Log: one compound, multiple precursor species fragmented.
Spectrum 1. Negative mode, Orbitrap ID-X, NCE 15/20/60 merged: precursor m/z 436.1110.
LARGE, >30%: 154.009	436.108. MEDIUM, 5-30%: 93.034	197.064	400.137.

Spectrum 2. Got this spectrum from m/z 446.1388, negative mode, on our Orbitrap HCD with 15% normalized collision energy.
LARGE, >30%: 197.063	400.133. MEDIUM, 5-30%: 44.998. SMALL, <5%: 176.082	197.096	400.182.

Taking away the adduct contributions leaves 401.1416 from 436.1110 as [M+Cl]-, 401.1406 from 446.1388 as [M+HCOO]-.
Formula	C20H23N3O4S
Fragments	from the [M+HCOO]- precursor, 400.133 C20H22N3O4S-
Smiles	Cn1nccc1-c1ccc(CNC(=O)Cc2ccc(S(=O)(=O)C(C)C)cc2)o1
